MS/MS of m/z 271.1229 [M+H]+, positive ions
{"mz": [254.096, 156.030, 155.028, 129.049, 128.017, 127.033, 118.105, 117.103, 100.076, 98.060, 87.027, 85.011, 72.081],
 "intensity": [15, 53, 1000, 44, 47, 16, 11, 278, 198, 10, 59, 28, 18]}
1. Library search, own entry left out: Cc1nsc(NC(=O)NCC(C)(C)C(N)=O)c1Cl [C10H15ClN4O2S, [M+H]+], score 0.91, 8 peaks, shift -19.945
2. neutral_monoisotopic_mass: 270.1150
3. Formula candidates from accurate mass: C9H12F2N8 (+1.2 ppm), C11H24ClO3P (+1.7 ppm), C11H18N4O2S (+2.1 ppm), C10H20ClFN2O3 (+3.6 ppm), C18H19Cl (-7.1 ppm); 21 CHNOPSFCl formulas within 10 ppm
4. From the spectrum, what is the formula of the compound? C11H18N4O2S
5. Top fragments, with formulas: 155.028 C6H7N2OS+; 117.103 C5H13N2O+; 100.076 C5H10NO+
6. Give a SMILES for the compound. Cc1nc(NC(=O)NCC(C)(C)C(N)=O)sc1C
7. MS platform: Bruker timsTOF Pro 2
8. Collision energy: stepped 20/40/60 eV
9. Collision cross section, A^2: 161.0
